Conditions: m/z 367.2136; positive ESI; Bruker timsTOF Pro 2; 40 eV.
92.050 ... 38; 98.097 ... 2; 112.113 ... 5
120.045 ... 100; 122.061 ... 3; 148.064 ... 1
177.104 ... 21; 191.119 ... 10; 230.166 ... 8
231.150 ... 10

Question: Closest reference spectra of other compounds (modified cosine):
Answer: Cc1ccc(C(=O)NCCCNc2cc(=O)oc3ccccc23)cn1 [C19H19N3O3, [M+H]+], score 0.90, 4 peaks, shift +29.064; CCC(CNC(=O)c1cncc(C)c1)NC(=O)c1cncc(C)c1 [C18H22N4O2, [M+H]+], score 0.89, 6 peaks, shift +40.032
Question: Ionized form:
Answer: [M+H]+
Question: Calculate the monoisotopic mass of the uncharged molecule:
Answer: 366.2056
Question: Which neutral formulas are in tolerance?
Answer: C14H26N10S (+0.2 ppm), C21H26N4O2 (+2.0 ppm), C17H31FO7 (+2.6 ppm), C13H30N6O4S (+3.8 ppm), C20H30O6 (+5.7 ppm); 42 CHNOPSFCl formulas within 10 ppm
Question: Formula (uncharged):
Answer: C21H26N4O2
Question: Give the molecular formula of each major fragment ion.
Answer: 177.104 C10H13N2O+, 120.045 C7H6NO+, 92.050 C6H6N+
Question: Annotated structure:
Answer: C(=O)(c1cncc(C)c1)N1CC(C)N(C(=O)c2cncc(C)c2)CC1(C)C
